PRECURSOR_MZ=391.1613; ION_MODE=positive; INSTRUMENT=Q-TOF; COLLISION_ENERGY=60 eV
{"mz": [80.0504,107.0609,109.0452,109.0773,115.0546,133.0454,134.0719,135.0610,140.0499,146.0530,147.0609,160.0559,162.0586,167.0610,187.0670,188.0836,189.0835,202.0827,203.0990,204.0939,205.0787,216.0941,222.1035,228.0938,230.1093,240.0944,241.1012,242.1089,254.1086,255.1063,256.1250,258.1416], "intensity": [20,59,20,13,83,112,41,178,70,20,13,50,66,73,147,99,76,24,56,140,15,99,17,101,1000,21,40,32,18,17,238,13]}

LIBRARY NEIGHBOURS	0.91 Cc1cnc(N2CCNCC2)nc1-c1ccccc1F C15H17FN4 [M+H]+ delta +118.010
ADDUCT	[M+H]+
FORMULA	C19H23FN4O2S
FRAGMENTS	256.1250 C15H15FN3+, 230.1093 C13H13FN3+, 187.0670 C11H8FN2+
GROUPS	sulfone, tertiary amine, benzene ring, piperazine, pyrimidine, aryl fluoride
NAME	3-{4-[4-(2-fluorophenyl)-5-methylpyrimidin-2-yl]piperazin-1-yl}-1lambda6-thiolane-1,1-dione
SMILES	C1CS(=O)(=O)CC1N1CCN(c2ncc(C)c(-c3ccccc3F)n2)CC1
